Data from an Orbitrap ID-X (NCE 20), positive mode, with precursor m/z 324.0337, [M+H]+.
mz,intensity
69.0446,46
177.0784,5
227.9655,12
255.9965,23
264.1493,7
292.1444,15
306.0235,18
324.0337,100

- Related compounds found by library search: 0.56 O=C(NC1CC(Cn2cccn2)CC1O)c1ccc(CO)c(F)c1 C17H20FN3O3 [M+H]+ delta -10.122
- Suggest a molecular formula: C13H14BrN3O2
- Major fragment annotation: 306.0235 C13H13BrN3O+, 255.9965 C10H11BrNO2+, 69.0446 C3H5N2+
- What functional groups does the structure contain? carboxylic acid, aniline nitrogen, benzene ring, imidazole, aryl bromide
- Give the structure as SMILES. O=C(O)c1cc(Br)cc(NCCCn2ccnc2)c1
